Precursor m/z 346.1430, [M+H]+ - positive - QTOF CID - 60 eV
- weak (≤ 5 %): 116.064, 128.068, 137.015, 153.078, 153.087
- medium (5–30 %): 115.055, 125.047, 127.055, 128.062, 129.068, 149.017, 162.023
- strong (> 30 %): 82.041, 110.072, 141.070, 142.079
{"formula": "C17H20ClN5O", "groups": "urea, benzene ring, aryl chloride", "smiles": "C(NC(=O)N1CC=C(c2cccc(Cl)c2)CC1)c1ncnn1CC", "name": "4-(3-chlorophenyl)-N-[(1-ethyl-1H-1,2,4-triazol-5-yl)methyl]-1,2,3,6-tetrahydropyridine-1-carboxamide"}
